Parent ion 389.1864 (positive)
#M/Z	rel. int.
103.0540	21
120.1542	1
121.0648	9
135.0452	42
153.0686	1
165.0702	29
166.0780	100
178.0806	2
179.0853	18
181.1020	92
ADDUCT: [M+H]+
NEUTRAL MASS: 388.1787
FORMULA: C24H24N2O3
DIAGNOSTIC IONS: 135.0452 = methylenedioxybenzyl or methoxybenzoyl
SMILES: COc1cccc(C(=O)NCC(=O)NC(Cc2ccccc2)c2ccccc2)c1
INSTRUMENT: Bruker timsTOF Pro 2
COLLISION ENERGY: 40 eV
CCS: 206.8
